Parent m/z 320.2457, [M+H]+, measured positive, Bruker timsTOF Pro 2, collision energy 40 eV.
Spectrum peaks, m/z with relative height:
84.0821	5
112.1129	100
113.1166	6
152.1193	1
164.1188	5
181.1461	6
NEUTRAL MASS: 319.2372
PRECURSOR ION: C17H30N5O+
FRAGMENTS: 181.1461 C9H17N4+, 164.1188 C9H14N3+, 112.1129 C7H14N+, 84.0821 C5H10N+
DIAGNOSTIC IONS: 84.0821 = tetrahydropyridinium (piperidine type)
FORMULA: C17H29N5O
RDBE: 6
GROUPS: amide; tertiary amine; piperidine
SMILES: CCN1CCCCC1C(=O)NCCc1nnc2n1CCCCC2
NAME: 1-ethyl-N-(2-{5H,6H,7H,8H,9H-[1,2,4]triazolo[4,3-a]azepin-3-yl}ethyl)piperidine-2-carboxamide
